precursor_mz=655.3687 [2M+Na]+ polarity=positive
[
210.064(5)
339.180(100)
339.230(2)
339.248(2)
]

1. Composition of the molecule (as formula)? C17H24N4O2
2. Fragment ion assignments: 339.180 C17H24N4NaO2+, 210.064 C10H9N3NaO+
3. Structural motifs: urea, pyridine, morpholine, imidazole
4. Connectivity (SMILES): Cc1ccc2nc(CNC(=O)N3CC(C)OC(C)(C)C3)cn2c1
5. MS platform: Bruker timsTOF Pro 2
6. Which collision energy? 40 eV
7. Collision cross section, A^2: 259.4
